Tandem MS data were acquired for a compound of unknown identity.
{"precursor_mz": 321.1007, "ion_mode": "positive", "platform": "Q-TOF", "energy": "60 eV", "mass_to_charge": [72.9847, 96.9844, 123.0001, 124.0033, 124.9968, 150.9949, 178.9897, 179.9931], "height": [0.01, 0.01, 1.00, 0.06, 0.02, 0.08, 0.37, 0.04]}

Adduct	[M+H]+
Formula	C16H17ClN2O3
Smiles	CC(=O)NC1CCN(C(=O)c2c(Cl)oc3ccccc23)CC1
